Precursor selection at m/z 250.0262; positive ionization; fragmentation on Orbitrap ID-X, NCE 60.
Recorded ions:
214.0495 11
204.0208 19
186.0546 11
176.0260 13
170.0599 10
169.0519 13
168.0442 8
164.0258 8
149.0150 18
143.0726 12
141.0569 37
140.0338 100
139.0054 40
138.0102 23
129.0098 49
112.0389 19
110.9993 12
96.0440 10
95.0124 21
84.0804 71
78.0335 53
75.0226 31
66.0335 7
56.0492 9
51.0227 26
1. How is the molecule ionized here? [M+H]+
2. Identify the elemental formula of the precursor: C12H9ClNO3+
3. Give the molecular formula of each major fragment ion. 141.0569 C10H7N+, 140.0338 C6H6NO3+, 78.0335 C5H4N+
4. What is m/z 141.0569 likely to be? C10H7N+
5. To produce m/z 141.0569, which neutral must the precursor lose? C2H2ClO3
6. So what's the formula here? C12H8ClNO3
7. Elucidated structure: O=C(O)c1ccc(=O)n(-c2cccc(Cl)c2)c1
